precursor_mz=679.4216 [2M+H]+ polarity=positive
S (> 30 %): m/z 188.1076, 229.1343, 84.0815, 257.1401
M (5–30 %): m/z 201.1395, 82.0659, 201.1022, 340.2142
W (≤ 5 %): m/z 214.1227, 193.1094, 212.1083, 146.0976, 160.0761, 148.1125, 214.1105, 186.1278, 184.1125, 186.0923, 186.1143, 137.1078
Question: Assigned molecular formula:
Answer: C19H25N5O
Question: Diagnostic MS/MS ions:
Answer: 84.0815 = tetrahydropyridinium (piperidine type)
Question: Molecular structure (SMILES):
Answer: Cc1ccc2c(c1)CCCN2C(=O)c1nnn(C2CCNCC2)c1C
Question: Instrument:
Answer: Bruker timsTOF Pro 2
Question: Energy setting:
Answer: 60 eV
Question: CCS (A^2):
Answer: 267.3
